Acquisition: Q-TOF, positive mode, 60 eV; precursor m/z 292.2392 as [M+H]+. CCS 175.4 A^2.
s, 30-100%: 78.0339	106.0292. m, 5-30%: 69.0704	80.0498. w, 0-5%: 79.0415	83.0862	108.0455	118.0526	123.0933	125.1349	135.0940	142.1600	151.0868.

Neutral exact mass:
291.2311
Product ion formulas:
108.0455 C6H6NO+, 106.0292 C6H4NO+, 80.0498 C5H6N+, 78.0339 C5H4N+, 69.0704 C5H9+
Which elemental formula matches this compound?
C17H29N3O
What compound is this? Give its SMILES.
CCC(C)(C)C1CCCN1Cc1ccc(C(=O)N(C)C)[nH]1
